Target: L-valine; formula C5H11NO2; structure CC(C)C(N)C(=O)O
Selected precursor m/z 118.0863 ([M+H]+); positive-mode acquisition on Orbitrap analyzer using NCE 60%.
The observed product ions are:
42.0337 88 C2H4N+
44.0494 25 C2H6N+
45.0334 34
53.0384 57 C4H5+
55.0540 999 C4H7+
56.0493 146 C3H6N+
57.0571 460 C3H7N+
59.0489 50 C3H7O+
72.0805 245 C4H10N+
